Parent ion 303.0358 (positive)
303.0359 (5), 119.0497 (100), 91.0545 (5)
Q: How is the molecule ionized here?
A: [M+H]+
Q: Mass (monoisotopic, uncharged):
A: 302.0281
Q: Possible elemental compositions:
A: C15H11ClN2OS (+1.5 ppm), C7H6F4N4O5 (+3.6 ppm), C14H8FN2O3P (+9.5 ppm); 75 CHNOPSFCl formulas within 10 ppm
Q: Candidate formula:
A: C15H11ClN2OS
Q: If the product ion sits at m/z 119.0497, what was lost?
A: C7H5ClN2S
Q: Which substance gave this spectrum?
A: N-(6-chloro-1,3-benzothiazol-2-yl)-2-methylbenzamide
Q: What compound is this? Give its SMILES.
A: Cc1ccccc1C(=O)Nc1nc2ccc(Cl)cc2s1
Q: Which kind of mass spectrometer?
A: Bruker timsTOF Pro 2
Q: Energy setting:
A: 20 eV
Q: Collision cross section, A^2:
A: 168.5
